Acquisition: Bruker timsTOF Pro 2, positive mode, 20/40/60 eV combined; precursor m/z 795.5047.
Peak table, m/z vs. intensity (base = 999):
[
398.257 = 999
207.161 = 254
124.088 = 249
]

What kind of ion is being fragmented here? [2M+H]+
Computed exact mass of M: 397.2478
Formula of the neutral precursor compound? C22H31N5O2
Give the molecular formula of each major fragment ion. 398.257 C22H32N5O2+, 207.161 C11H19N4+, 124.088 C6H10N3+
Compound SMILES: CCCOc1ccc(CNC(=O)N2CCCCC2c2nnc3n2CCCC3)cc1
Identified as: N-[(4-propoxyphenyl)methyl]-2-{5H,6H,7H,8H-[1,2,4]triazolo[4,3-a]pyridin-3-yl}piperidine-1-carboxamide
